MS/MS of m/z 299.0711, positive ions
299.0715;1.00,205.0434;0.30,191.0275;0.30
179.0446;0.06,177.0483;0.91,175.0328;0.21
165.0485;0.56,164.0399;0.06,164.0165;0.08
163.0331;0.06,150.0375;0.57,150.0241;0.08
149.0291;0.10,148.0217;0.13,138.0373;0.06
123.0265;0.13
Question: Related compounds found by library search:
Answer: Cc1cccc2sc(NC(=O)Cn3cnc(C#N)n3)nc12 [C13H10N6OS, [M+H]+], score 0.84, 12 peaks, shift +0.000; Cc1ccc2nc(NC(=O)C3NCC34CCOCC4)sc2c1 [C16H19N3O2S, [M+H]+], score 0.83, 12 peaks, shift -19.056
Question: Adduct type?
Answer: [M+H]+
Question: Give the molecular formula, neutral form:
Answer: C13H10N6OS
Question: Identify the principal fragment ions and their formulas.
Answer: 205.0434 C10H9N2OS+, 191.0275 C9H7N2OS+, 177.0483 C9H9N2S+, 165.0485 C8H9N2S+, 150.0375 C8H8NS+
Question: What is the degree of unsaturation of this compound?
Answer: 12
Question: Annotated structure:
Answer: Cc1ccc2nc(NC(=O)Cn3cnc(C#N)n3)sc2c1
Question: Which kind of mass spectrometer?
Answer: Bruker timsTOF Pro 2
Question: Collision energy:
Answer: 20/40/60 eV combined
Question: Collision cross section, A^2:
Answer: 171.8
